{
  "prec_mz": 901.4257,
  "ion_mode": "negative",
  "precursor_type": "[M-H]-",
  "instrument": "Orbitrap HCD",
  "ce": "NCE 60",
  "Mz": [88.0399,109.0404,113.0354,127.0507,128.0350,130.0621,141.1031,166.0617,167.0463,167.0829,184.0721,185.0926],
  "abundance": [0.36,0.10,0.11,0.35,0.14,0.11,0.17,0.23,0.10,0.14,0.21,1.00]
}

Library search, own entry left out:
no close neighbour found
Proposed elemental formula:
C37H62N10O16
Formula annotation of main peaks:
185.0926 C8H13N2O3-, 167.0829 C8H11N2O2-, 141.1031 C7H13N2O-, 128.0350 C5H6NO3-, 88.0399 C3H6NO2-
Record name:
Rhodopsin Epitope Tag
SMILES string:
CC(NC(=O)C1CCCN1C(=O)C(C)NC(=O)C(NC(=O)C(CCC(N)=O)NC(=O)C(CO)NC(=O)C(NC(=O)C(CCC(=O)O)NC(=O)C(N)C(C)O)C(C)O)C(C)C)C(=O)O
